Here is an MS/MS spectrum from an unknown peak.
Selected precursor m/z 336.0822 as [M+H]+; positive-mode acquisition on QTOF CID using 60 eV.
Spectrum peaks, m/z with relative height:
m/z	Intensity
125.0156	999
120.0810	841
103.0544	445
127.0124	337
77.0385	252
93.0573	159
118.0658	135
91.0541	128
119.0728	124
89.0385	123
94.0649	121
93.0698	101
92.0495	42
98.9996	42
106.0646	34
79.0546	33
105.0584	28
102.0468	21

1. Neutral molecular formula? C17H18ClNO2S
2. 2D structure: Cc1c(CS(C)=O)cccc1NC(=O)Cc1cccc(Cl)c1
